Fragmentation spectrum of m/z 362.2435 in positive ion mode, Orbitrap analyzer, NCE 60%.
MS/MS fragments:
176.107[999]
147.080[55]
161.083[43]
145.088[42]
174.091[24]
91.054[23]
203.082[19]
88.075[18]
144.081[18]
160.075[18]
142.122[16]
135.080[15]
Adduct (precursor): [M+H]+. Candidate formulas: C18H33F2N3S (-0.3 ppm), C20H31N3O3 (-0.9 ppm), C15H31F4N3O2 (+2.7 ppm); 10 CHNOPSFCl formulas within 5 ppm. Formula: C20H31N3O3. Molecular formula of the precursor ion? C20H32N3O3+. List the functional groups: amide; methoxy; tertiary amine; benzene ring; morpholine. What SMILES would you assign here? c1cc2c(c(OC)c1)CCN(CC(=O)NCC(C)(C)N1CCOCC1)C2.
